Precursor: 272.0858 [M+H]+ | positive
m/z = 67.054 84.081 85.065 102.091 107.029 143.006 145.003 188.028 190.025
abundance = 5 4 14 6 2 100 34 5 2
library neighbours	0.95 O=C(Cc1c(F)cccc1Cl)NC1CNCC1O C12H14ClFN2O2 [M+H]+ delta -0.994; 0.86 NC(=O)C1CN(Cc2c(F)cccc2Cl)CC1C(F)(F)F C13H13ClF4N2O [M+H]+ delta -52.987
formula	C13H15ClFNO2
smiles	O=C(Cc1c(F)cccc1Cl)NCC1CCCO1
instrument	Bruker timsTOF Pro 2
collision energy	40 eV
ccs	156.6
